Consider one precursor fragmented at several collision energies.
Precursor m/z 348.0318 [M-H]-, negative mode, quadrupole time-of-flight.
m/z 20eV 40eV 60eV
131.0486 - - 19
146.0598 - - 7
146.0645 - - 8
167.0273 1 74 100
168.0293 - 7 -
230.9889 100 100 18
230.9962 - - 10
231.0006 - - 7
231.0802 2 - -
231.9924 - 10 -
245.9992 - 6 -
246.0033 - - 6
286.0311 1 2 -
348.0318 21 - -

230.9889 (C9H8ClO3S-) is most intense at low collision energy but is overtaken by 167.0273 (C9H8ClO-) at high collision energy.
{"fragments": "230.9889 C9H8ClO3S-; 167.0273 C9H8ClO-; 131.0486 C9H7O-", "formula": "C13H16ClNO6S", "smiles": "CC1Cc2cc(S(=O)(=O)NC(C(=O)O)C(C)O)cc(Cl)c2O1", "name": "(2S,3S)-2-(7-chloro-2-methyl-2,3-dihydro-1-benzofuran-5-sulfonamido)-3-hydroxybutanoic acid"}
